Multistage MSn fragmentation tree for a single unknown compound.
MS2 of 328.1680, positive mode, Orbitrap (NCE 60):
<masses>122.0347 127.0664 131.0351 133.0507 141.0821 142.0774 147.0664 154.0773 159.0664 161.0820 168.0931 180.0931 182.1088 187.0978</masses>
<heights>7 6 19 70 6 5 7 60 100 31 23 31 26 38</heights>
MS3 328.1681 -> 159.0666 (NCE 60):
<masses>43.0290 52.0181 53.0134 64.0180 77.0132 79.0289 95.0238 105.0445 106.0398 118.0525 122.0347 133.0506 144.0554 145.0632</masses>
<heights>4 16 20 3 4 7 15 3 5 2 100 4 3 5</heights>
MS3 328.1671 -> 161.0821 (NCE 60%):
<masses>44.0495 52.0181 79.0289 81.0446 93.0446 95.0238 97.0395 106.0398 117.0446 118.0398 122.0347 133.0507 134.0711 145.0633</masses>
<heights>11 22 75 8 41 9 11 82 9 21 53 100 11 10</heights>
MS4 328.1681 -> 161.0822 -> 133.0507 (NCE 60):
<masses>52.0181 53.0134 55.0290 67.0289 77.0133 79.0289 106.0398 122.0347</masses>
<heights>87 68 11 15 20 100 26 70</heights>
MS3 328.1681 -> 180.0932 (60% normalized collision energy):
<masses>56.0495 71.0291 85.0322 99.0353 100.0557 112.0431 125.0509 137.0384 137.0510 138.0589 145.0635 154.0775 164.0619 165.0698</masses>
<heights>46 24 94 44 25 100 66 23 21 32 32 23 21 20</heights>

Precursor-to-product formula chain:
C16H19FN7+ -(C8H12FN3)-> C8H7N4+
C16H19FN7+ -(C8H10FN3)-> C8H9N4+ -(C2H4)-> C6H5N4+
C16H19FN7+ -(C7H8N4)-> C9H11FN3+
1. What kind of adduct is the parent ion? [M+H]+
2. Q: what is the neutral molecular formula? C16H18FN7
3. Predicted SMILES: CCc1ncnc(N2CCCN(c3nccc(C#N)n3)CC2)c1F
